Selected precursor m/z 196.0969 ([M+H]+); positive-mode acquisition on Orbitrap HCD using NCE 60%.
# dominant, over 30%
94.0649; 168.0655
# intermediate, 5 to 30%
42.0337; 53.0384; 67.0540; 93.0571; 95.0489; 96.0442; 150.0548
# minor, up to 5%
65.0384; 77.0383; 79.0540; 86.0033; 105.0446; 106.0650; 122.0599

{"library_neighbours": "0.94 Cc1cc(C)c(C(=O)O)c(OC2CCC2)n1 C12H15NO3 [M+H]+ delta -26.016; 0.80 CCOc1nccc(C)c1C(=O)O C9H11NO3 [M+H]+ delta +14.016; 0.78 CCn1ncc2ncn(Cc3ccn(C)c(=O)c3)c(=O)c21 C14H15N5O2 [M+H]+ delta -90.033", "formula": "C10H13NO3", "smiles": "Cc1cc(C)n(CC)c(=O)c1C(=O)O"}
